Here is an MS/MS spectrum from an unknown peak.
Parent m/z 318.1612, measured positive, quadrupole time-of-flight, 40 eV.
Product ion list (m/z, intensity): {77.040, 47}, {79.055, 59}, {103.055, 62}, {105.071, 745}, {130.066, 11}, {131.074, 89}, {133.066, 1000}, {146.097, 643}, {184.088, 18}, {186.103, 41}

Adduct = [M+H]+
Neutral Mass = 317.1528
Precursor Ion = C20H20N3O+
Fragments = 186.103 C11H12N3+; 146.097 C10H12N+; 133.066 C9H9O+; 131.074 C9H9N+; 105.071 C8H9+; 103.055 C8H7+; 79.055 C6H7+; 77.040 C6H5+
Diagnostic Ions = 77.040 = phenyl
Formula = C20H19N3O
Rdbe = 13
Groups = amide, benzene ring
Smiles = Cc1cccc(C(=O)N(C)c2ccc(-c3ccccc3)nn2)c1C
